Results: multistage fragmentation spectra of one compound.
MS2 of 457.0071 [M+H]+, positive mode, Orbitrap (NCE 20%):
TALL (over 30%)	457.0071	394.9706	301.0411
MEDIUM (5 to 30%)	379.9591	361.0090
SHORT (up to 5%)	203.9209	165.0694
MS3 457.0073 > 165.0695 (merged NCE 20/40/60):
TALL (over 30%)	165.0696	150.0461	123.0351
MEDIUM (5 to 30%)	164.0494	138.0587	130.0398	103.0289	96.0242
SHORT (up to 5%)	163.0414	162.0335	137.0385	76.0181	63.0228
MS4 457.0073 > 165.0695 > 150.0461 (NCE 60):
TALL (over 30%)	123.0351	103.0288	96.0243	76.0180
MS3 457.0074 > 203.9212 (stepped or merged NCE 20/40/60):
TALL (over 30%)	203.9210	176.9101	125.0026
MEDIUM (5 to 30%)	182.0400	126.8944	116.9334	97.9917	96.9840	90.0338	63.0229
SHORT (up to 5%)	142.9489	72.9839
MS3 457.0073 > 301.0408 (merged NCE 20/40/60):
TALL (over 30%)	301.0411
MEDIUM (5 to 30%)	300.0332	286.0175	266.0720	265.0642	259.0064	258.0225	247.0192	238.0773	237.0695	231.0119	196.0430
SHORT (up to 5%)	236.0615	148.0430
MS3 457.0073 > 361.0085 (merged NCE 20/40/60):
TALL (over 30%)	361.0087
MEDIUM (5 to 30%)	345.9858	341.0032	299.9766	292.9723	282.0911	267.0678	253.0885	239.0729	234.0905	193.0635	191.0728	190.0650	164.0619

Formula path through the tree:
C17H16BrClFN4O3+ -(C11H12FN3O3)-> C6H4BrClN+
C17H16BrClFN4O3+ -(C2H5ClO2)-> C15H11BrFN4O+
formula: C17H15BrClFN4O3
smiles: Cn1cnc2c(F)c(Nc3ccc(Br)cc3Cl)c(C(=O)NOCCO)cc21
name: Selumetinib
